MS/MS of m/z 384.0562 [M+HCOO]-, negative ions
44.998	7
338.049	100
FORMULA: C14H18BrN3O2
SMILES: C(C(=O)Nc1ccc(Br)cc1)N1CCC(C(N)=O)CC1
INSTRUMENT: Orbitrap ID-X
COLLISION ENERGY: 20% (normalized)
